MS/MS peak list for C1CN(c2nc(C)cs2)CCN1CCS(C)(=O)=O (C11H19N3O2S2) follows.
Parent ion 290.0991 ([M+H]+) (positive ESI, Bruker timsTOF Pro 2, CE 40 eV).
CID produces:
73.011:3[C3H5S+] 80.050:3[C5H6N+] 82.065:8[C5H8N+] 100.022:7[C4H6NS+] 107.017:4[C3H7O2S+] 114.029:28 115.033:47[C4H7N2S+] 127.033:18[C5H7N2S+] 127.046:2[C6H9NS+] 128.040:5[C5H8N2S+] 139.033:4[C6H7N2S+] 141.049:100[C6H9N2S+] 150.059:16[C5H12NO2S+] 153.049:4[C7H9N2S+] 167.065:25[C8H11N2S+] 168.063:5 181.067:4 196.091:12[C9H14N3S+] 290.100:7[C11H20N3O2S2+]
Collision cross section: 155.4
